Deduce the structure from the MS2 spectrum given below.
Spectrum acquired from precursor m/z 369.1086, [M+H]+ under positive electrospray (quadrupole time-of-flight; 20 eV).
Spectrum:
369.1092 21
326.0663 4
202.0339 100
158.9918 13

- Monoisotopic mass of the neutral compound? 368.1006
- Give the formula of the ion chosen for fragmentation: C17H19F2N2O3S+
- MolecularFormula: C17H18F2N2O3S
- Degrees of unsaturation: 9
- Identify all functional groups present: amide, sulfonamide, benzene ring, aryl fluoride
- Suggested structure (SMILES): CCN(C(=O)CN(C)S(=O)(=O)c1ccc(F)cc1)c1ccc(F)cc1
